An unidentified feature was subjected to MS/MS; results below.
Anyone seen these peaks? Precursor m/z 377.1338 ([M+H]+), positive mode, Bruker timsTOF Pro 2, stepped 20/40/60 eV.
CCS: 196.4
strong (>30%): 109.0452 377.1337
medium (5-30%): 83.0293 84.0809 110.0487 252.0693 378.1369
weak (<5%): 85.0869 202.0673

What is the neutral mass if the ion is [M+H]+? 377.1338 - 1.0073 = 376.1265 Da.
Elemental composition C19H21FN2O3S (+2.2 ppm, RDBE 10), picked from 130 formulas within 10 ppm.
Candidate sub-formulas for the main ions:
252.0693 C12H14NO3S+, loss of C7H8FN
109.0452 C7H6F+, loss of C12H16N2O3S; fluorobenzyl
84.0809 C5H10N+, loss of C14H12FNO3S; tetrahydropyridinium (piperidine type)
Top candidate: N-[(4-fluorophenyl)methyl]-3-(piperidine-1-sulfonyl)benzamide, C19H21FN2O3S, SMILES c1c(C(=O)NCc2ccc(F)cc2)cccc1S(=O)(=O)N1CCCCC1
